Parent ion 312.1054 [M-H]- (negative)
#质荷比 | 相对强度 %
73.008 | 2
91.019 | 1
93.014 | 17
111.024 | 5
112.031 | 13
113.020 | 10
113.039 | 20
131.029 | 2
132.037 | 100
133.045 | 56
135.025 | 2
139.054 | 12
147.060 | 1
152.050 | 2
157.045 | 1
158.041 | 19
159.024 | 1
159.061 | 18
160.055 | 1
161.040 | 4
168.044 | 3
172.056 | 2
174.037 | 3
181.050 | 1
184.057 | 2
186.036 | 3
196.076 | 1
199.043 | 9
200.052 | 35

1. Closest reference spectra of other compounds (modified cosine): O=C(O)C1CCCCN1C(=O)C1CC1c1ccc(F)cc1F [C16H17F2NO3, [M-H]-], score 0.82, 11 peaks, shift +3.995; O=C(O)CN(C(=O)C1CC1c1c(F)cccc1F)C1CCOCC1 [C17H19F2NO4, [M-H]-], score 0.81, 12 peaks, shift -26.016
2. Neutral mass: 313.1126
3. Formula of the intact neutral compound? C15H17F2NO4
4. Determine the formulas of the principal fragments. 200.052 C12H7FNO-; 133.045 C9H6F-; 132.037 C9H5F-
5. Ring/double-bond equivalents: 7
6. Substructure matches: carboxylic acid, amide, methoxy, benzene ring, aryl fluoride
7. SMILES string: COCCN(CC(=O)O)C(=O)C1CC1c1c(F)cccc1F
8. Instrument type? Bruker timsTOF Pro 2
9. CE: 60 eV
10. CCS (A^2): 175.2
